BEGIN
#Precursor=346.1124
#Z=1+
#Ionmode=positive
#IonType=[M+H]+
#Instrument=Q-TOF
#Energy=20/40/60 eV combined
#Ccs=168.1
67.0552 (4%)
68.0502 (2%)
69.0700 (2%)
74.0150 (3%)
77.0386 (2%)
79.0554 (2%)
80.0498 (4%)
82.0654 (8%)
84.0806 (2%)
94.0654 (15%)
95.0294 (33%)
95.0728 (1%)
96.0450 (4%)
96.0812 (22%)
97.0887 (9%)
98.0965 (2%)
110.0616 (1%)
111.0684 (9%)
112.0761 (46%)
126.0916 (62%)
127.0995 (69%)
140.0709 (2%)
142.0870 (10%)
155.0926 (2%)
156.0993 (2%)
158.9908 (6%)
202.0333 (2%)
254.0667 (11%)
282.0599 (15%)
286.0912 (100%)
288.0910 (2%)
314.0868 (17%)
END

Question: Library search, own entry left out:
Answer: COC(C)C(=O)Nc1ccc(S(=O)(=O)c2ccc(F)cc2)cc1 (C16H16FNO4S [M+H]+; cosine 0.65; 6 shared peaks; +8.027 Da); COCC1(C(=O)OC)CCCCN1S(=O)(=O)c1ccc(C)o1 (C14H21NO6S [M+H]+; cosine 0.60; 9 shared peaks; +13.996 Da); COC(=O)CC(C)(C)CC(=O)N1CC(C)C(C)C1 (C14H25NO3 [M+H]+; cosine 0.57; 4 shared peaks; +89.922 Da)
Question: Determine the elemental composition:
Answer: C15H20FNO5S
Question: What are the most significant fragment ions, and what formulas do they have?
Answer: 314.0868 C14H17FNO4S+, 286.0912 C13H17FNO3S+, 282.0599 C13H13FNO3S+, 127.0995 C7H13NO+, 126.0916 C7H12NO+, 112.0761 C6H10NO+, 96.0812 C6H10N+, 95.0294 C6H4F+
Question: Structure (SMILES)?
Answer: COCC1(C(=O)OC)CCCCN1S(=O)(=O)c1cccc(F)c1
